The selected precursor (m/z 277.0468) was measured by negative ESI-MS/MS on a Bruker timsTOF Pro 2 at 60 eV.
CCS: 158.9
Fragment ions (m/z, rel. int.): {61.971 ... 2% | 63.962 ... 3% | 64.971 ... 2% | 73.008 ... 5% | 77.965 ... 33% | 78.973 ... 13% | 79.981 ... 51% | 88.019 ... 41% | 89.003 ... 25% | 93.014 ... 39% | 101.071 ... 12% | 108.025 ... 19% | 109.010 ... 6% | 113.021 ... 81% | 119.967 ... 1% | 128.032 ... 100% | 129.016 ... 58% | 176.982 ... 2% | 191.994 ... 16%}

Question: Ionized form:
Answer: [M-H]-
Question: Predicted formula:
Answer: C10H12F2N2O3S
Question: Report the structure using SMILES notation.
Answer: CC(=O)NCCNS(=O)(=O)c1ccc(F)c(F)c1
